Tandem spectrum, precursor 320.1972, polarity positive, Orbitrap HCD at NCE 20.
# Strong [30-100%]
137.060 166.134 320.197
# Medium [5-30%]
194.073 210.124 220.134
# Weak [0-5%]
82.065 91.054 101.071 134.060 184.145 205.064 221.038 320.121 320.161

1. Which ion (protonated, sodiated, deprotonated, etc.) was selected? [M+H]+
2. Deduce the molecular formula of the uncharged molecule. C17H25N3O3
3. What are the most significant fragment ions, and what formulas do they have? 220.134 C13H18NO2+, 210.124 C10H16N3O2+, 166.134 C9H16N3+, 137.060 C8H9O2+, 134.060 C8H8NO+, 91.054 C7H7+
4. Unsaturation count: 7
5. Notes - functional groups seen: amide, urea, piperidine, furan
6. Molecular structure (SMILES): C1CC(N2CCCNC2=O)CCN1C(=O)c1ccoc1CCC
